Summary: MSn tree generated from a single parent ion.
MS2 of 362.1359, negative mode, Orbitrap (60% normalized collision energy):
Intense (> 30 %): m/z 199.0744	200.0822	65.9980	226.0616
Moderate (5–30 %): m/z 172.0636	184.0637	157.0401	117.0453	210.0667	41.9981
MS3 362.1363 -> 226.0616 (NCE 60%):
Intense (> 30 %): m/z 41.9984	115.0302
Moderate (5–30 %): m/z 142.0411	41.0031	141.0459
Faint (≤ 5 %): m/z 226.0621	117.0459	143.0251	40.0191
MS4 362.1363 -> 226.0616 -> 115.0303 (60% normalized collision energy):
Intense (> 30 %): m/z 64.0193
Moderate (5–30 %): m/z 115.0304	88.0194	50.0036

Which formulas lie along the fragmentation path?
C18H16N7O2- -(C6H8N4)-> C12H8N3O2-
{"adduct": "[M-H]-", "formula": "C18H17N7O2", "smiles": "Cc1cc(=O)[nH]c(-c2cccc(NC(=O)c3cn(CCCC#N)nn3)c2)n1"}
